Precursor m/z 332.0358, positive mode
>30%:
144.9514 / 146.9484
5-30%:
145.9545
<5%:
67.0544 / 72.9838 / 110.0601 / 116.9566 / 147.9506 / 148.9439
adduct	[M+H]+
formula	C13H14ClNO5S
smiles	COC(=O)C(NC(=O)c1ccc(Cl)s1)C1CC(C(=O)O)C1
instrument	Bruker timsTOF Pro 2
collision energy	40 eV
ccs	169.2
